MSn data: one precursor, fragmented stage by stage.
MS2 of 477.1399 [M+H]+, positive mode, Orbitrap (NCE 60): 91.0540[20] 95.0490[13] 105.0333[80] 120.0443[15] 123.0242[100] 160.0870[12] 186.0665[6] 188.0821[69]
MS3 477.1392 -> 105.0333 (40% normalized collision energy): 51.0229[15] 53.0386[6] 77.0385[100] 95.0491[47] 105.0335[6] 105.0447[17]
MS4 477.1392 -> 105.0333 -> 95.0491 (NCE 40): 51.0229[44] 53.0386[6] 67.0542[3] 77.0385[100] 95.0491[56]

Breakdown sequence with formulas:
C25H22FN4O3S+ -(C18H17FN4O2S)-> C7H5O+
1. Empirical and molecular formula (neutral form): C25H21FN4O3S
2. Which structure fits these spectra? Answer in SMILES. COc1ccccc1-n1c(CNC(=O)c2ccccc2F)nnc1SCC(=O)c1ccccc1
